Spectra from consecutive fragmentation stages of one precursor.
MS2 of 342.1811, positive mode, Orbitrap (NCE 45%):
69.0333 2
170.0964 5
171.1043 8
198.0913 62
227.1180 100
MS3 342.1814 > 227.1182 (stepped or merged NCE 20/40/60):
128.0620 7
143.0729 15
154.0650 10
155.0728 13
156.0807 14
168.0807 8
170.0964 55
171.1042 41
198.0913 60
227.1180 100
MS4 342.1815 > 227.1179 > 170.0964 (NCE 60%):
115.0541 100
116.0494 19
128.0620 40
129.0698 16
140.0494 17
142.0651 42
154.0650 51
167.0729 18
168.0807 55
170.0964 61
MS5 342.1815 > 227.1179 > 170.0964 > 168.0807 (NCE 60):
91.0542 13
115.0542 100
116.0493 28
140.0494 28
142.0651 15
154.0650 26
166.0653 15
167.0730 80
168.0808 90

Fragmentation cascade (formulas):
C19H24N3O3+ -(C5H9NO2)-> C14H15N2O+ -(C2H3NO)-> C12H12N+ -(H2)-> C12H10N+
Adduct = [M+H]+
Formula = C19H23N3O3
Smiles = CCc1nc2ccccc2c(C(=O)NCC(=O)N2CCOCC2)c1C
